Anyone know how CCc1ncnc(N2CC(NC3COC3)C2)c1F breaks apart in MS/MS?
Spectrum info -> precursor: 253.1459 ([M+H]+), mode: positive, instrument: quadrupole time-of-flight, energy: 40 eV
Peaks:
big peaks [>30%]: m/z 154.078 [C7H9FN3+]
mid-size peaks [5-30%]: m/z 112.044 [C5H5FN2+]; 125.051 [C6H6FN2+]; 127.063; 139.055; 141.081; 142.079 [C6H9FN3+]; 168.093 [C8H11FN3+]
CCS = 161.3
